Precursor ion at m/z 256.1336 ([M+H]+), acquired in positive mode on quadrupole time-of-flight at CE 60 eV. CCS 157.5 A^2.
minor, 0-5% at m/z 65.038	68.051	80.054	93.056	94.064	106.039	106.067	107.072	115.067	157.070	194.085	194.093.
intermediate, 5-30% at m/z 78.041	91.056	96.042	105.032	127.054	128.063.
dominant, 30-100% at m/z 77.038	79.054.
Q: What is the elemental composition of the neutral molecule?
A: C16H17NO2
Q: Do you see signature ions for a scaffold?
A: 77.038 = phenyl
Q: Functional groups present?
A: amide; benzene ring; furan
Q: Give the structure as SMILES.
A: O=C(CCc1ccc(-c2ccccc2)o1)NC1CC1
Q: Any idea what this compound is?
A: N-cyclopropyl-3-(5-phenylfuran-2-yl)propanamide
